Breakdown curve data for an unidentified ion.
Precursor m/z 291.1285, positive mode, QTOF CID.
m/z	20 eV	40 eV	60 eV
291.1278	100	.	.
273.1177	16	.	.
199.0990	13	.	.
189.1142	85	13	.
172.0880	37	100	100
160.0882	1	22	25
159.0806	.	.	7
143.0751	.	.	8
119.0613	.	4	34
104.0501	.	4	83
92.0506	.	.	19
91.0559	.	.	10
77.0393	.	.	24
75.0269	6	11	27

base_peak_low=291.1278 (C14H19N4OS+); base_peak_high=172.0880 (C10H10N3+)
Adduct: [M+H]+
Formula: C14H18N4OS
Smiles: CSC(C)C(=O)NCCc1nc(-c2ccccc2)n[nH]1
